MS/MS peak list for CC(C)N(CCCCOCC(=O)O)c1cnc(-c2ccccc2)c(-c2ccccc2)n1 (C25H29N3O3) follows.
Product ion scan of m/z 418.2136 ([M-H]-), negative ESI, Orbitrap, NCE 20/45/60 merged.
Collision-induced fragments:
+++ [30-100%]: 418.2117
++ [5-30%]: 75.0085,288.1494
+ [0-5%]: 231.0920,246.1029
